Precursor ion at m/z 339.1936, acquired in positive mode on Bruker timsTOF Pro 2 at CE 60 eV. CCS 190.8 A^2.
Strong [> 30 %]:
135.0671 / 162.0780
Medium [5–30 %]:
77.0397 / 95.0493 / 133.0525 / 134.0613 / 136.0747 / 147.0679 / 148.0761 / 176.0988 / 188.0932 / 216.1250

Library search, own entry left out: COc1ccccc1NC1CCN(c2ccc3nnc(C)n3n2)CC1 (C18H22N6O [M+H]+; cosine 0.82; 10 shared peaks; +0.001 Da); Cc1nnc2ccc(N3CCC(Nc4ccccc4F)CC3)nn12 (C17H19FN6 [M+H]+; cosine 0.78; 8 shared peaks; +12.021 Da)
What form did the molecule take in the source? [M+H]+
Proposed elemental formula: C18H22N6O
Which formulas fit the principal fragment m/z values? 216.1250 C11H14N5+, 162.0780 C7H8N5+, 148.0761 C9H10NO+, 135.0671 C6H7N4+, 134.0613 C8H8NO+
How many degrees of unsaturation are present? 11
Write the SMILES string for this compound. COc1cccc(NC2CCN(c3ccc4nnc(C)n4n3)CC2)c1
